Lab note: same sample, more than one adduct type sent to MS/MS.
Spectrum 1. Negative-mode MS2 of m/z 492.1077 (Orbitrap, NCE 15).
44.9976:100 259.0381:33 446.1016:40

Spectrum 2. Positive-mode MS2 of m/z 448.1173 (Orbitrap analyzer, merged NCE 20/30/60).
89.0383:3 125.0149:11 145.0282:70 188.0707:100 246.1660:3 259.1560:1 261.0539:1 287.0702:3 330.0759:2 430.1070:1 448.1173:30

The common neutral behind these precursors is 447.1095 from 492.1077 as [M+HCOO]-; 447.1100 from 448.1173 as [M+H]+.
Molecular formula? C23H18ClN5O3. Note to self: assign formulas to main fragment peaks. from the [M+HCOO]- precursor, 446.1016 C23H17ClN5O3-. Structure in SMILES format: O=C(NCCn1ncc2c(=O)n(Cc3cccc(Cl)c3)cnc21)c1cc2ccccc2o1.
